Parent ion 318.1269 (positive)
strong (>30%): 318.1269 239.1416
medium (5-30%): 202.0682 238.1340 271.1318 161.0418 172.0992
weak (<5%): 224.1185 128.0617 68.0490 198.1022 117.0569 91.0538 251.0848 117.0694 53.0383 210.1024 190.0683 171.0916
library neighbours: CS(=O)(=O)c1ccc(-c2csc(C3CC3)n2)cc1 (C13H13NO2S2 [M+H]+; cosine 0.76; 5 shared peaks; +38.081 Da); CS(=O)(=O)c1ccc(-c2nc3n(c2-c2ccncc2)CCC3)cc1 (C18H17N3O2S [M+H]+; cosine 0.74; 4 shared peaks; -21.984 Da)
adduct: [M+H]+
formula: C16H19N3O2S
fragments: 239.1416 C15H17N3+, 238.1340 C15H16N3+, 224.1185 C14H14N3+
rdbe: 9
smiles: CS(=O)(=O)c1ccc(Nc2cc(CC)nc(C3CC3)n2)cc1
instrument: Orbitrap ID-X
collision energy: NCE 20/60 merged
